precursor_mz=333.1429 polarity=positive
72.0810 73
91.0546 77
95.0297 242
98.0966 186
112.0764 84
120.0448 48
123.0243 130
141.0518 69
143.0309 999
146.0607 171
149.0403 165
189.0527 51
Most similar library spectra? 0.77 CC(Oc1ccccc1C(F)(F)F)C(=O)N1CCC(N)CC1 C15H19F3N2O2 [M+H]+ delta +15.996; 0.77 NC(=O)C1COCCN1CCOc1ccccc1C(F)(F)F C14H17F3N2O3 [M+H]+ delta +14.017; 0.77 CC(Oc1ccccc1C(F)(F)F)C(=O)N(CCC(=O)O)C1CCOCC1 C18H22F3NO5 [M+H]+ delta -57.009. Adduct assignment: [M+H]+. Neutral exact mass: 332.1348. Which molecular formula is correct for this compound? C15H19F3N2O3. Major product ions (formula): 123.0243 C7H4FO+; 112.0764 C6H10NO+; 98.0966 C6H12N+; 91.0546 C7H7+; 72.0810 C4H10N+. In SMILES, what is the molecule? CC(Oc1ccccc1C(F)(F)F)C(=O)NCC(C)(C)C(N)=O. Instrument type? Bruker timsTOF Pro 2. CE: 60 eV. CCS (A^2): 169.9.
